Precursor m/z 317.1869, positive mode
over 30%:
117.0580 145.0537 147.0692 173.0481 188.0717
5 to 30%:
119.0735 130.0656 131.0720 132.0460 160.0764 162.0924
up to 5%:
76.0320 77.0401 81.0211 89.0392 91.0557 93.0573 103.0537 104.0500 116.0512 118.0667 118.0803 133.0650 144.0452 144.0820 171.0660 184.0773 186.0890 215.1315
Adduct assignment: [M+H]+
Suggest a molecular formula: C18H24N2O3
Precursor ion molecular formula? C18H25N2O3+
Exercise: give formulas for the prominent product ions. 188.0717 C11H10NO2+; 162.0924 C10H12NO+; 160.0764 C10H10NO+
Functional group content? amide, alcohol, methoxy, benzene ring, indole
Deduced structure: COc1ccc2c(c1)c(C(=O)NCCO)c(C)n2C1CCCC1
Name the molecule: 1-cyclopentyl-N-(2-hydroxyethyl)-5-methoxy-2-methyl-1H-indole-3-carboxamide
MS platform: Bruker timsTOF Pro 2
CE: 60 eV
